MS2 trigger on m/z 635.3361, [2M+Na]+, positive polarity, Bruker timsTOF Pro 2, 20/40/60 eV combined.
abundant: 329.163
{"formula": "C20H22N2O", "fragments": "329.163 C20H22N2NaO+", "rdbe": "11"}
